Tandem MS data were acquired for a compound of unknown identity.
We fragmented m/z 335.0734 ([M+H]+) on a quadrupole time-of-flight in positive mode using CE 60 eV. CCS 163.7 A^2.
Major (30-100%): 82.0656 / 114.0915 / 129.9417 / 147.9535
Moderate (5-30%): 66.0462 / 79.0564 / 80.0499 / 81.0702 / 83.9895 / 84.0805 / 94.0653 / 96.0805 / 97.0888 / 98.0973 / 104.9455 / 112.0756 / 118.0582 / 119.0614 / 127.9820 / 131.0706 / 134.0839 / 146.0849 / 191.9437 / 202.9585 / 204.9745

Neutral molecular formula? C12H18N2O5S2. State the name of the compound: 4-{[3-(ethoxymethyl)piperidin-1-yl]sulfonyl}-1,2-thiazole-3-carboxylic acid. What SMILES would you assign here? CCOCC1CCCN(S(=O)(=O)c2csnc2C(=O)O)C1.
